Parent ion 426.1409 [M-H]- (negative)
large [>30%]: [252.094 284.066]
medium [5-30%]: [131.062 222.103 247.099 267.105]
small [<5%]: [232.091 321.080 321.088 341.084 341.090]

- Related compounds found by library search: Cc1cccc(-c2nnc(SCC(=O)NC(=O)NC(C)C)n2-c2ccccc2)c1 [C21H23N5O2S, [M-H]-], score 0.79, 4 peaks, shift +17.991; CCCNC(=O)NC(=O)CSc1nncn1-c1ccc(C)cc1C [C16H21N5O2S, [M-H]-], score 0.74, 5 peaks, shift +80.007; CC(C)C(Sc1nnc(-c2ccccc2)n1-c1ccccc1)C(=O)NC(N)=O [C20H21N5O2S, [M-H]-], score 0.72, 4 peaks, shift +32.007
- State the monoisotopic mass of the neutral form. 427.1478
- Formula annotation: C21H22FN5O2S
- Major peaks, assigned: 284.066 C15H11FN3S-; 252.094 C15H11FN3-
- SMILES: Cc1ccc(-n2c(SCC(=O)NC(=O)NC(C)C)nnc2-c2ccccc2F)cc1
- Instrument: Bruker timsTOF Pro 2
- CE: 40 eV
- Collision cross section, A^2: 201.6
